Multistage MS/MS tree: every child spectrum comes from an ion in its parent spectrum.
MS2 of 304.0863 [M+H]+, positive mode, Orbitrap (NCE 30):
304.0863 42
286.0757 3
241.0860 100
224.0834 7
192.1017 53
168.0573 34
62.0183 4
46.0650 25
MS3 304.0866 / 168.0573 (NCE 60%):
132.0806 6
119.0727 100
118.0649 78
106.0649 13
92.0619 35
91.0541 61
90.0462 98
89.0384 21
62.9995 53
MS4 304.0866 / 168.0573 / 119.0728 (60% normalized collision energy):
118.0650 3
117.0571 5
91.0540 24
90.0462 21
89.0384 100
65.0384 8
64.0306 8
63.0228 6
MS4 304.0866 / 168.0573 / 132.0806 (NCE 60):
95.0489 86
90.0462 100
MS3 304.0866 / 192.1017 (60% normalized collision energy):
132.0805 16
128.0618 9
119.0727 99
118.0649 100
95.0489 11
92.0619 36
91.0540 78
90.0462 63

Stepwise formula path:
C14H20Cl2NO2+, minus C5H9ClO2 gives C9H11ClN+, minus CH2Cl gives C8H9N+
C14H20Cl2NO2+, minus C5H9ClO2 gives C9H11ClN+, minus ClH gives C9H10N+
C14H20Cl2NO2+, minus C3H6Cl2 gives C11H14NO2+
formula: C14H19Cl2NO2
class: Nitrogen mustard compounds
smiles: C(CCl)N(CCCl)c1ccc(CCCC(=O)O)cc1
name: chlorambucil
